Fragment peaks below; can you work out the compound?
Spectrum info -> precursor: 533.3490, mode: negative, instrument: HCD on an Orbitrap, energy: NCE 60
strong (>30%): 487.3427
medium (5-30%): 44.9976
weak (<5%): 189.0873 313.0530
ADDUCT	[M+HCOO]-
PRECURSOR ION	C31H49O7-
FRAGMENTS	487.3427 C30H47O5-, 44.9976 CHO2-
FORMULA	C30H48O5
RDBE	7
NP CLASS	Terpenoids > Triterpenoids > Oleanane triterpenoids
SMILES	CC1(C)CCC2(C(=O)O)CCC3(C)C(=CCC4C5(C)CC(O)C(O)C(C)(CO)C5CCC43C)C2C1
REPORTED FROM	Terminalia arjuna, Terminalia alata, Phytolacca dodecandra and others
